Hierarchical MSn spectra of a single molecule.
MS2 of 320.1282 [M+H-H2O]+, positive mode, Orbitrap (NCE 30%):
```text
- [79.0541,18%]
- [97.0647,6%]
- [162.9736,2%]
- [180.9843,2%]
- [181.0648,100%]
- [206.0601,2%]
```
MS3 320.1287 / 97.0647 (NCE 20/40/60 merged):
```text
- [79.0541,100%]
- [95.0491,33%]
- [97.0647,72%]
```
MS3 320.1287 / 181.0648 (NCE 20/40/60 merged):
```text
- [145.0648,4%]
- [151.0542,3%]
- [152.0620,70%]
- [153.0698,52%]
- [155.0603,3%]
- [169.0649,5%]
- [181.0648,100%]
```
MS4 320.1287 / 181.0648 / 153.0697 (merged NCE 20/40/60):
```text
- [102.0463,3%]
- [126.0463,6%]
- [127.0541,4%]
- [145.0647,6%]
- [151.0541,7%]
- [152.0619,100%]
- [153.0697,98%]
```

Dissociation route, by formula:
C20H18NO3+, minus C14H9NO2 gives C6H9O+
C20H18NO3+, minus C7H9NO2 gives C13H9O+, minus CO gives C12H9+
Elemental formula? C20H19NO4. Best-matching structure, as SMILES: O=C(O)c1ccccc1-c1ccccc1C(=O)NC1CC2CCC1O2.
